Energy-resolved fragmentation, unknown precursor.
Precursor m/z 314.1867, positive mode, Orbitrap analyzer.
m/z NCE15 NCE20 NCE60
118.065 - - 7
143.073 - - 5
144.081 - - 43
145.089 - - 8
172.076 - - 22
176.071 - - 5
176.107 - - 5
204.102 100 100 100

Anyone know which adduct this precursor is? [M+H]+
Fragment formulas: 204.102 C12H14NO2+, 172.076 C11H10NO+, 144.081 C10H10N+
Formula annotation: C18H23N3O2
Resolved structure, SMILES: c1cccn1CCNC(=O)c1ccc(N2CCC(OC)C2)cc1
